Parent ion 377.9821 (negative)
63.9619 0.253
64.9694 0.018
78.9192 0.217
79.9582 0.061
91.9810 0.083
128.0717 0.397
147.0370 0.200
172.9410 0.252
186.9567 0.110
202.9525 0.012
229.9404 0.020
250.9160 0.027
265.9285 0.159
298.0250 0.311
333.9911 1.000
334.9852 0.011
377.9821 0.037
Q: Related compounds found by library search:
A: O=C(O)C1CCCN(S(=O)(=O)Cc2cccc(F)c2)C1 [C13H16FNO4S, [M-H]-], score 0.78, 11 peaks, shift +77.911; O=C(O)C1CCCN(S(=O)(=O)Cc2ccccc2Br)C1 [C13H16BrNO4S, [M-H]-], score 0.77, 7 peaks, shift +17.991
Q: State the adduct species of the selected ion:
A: [M-H]-
Q: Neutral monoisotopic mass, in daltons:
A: 378.9889
Q: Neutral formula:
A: C13H15BrFNO4S
Q: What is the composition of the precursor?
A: C13H14BrFNO4S-
Q: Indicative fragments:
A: 78.9192 = bromide
Q: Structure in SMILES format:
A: O=C(O)C1CCCN(S(=O)(=O)Cc2ccc(Br)c(F)c2)C1
Q: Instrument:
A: Bruker timsTOF Pro 2
Q: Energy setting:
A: 40 eV
Q: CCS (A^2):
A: 169.0
